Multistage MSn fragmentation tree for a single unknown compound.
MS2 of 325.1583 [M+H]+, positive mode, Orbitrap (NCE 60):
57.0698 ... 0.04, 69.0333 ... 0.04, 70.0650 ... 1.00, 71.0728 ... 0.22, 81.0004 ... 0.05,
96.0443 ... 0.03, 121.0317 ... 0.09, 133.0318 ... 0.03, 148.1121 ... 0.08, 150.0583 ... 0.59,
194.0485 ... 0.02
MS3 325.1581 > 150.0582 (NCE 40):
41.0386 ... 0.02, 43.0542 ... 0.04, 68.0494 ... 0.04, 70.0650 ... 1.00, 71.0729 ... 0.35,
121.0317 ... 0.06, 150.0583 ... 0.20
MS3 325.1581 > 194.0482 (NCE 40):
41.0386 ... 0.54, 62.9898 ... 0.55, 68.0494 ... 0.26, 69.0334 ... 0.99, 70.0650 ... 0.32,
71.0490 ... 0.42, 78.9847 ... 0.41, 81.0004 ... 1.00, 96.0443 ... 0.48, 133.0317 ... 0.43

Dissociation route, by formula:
C16H25N2O3S+ -(C11H13NO)-> C5H12NO2S+
Top-ranked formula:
C16H24N2O3S
Structural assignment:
c1(C(C)(C)C)ccc(NC(=O)N2CCC(S(C)(=O)=O)C2)cc1
